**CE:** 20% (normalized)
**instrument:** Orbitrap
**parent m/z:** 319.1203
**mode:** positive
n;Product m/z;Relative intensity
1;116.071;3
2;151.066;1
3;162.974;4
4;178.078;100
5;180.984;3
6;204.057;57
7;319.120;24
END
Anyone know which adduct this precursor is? [M+H]+
Which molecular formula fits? C15H15FN4O3
Groups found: carboxylic acid; urea; benzene ring; pyrazole; aryl fluoride
Structure, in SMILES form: O=C(Nc1ccnn1-c1ccc(F)cc1)NC1CC(C(=O)O)C1
